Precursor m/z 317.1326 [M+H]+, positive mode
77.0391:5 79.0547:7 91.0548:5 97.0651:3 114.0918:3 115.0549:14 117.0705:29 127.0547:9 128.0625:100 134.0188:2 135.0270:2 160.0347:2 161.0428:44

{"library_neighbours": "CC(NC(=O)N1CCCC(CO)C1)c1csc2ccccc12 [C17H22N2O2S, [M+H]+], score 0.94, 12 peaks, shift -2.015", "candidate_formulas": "C17H20N2O2S (+2.5 ppm), C9H16F4N6O2 (-5.6 ppm), C10H20F3N4O2P (-7.2 ppm), C10H17FN8OS (+7.3 ppm), C14H16N6O3 (-9.7 ppm); 53 CHNOPSFCl formulas within 10 ppm", "formula": "C17H20N2O2S", "precursor_ion": "C17H21N2O2S+", "groups": "urea; benzene ring; thiophene", "smiles": "CC(NC(=O)NC1CC2CCC1O2)c1csc2ccccc12", "instrument": "Bruker timsTOF Pro 2", "collision_energy": "60 eV", "ccs": "169.9"}
